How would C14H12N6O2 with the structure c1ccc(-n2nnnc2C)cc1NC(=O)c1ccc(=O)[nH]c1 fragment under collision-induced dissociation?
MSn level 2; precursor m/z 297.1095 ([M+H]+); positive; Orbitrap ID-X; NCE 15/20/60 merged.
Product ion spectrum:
54.0336 67
80.0491 157 C5H6N+
93.0569 83
94.0283 168
107.0600 131
112.0389 99
122.0237 651 C6H4NO2+
122.0342 84
148.0873 999
254.0938 162
269.1050 310
297.1107 195 C14H13N6O2+
